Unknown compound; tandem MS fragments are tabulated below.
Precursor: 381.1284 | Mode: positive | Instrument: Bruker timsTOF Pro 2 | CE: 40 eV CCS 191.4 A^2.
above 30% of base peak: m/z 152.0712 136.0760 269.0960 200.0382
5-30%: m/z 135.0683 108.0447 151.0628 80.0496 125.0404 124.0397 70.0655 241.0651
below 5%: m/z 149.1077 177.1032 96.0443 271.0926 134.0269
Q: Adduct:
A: [M+H]+
Q: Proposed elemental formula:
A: C18H21FN2O4S
Q: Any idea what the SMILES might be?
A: O=c1ccc(S(=O)(=O)N2CCCC2)cn1CCCOc1ccc(F)cc1
